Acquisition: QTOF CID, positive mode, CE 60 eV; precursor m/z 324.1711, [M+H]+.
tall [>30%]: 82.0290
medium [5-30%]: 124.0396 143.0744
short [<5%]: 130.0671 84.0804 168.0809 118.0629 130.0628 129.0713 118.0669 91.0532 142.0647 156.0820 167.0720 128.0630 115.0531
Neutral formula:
C19H21N3O2
Best-matching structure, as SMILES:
Cc1noc(C)c1C(=O)N1CCC(c2c[nH]c3ccccc23)CC1
Can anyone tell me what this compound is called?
3-[1-(3,5-dimethyl-1,2-oxazole-4-carbonyl)piperidin-4-yl]-1H-indole
